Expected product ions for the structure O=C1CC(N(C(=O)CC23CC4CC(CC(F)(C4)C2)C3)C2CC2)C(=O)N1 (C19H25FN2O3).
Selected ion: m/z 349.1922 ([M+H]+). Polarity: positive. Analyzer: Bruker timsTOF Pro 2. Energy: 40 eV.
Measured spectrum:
INTENSE, above 30% of base peak: 113.0732	119.0872	153.1086 [C10H14F+]	155.0813 [C7H11N2O2+]
MODERATE, 5-30%: 107.0857 [C8H11+]	120.0912	153.1035	213.1139 [C14H15NO+]
